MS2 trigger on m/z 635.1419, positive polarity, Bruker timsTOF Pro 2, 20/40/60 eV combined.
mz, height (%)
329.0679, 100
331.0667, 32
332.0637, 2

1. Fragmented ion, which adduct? [2M+Na]+
2. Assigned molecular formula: C15H15ClN2O3
3. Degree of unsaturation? 9
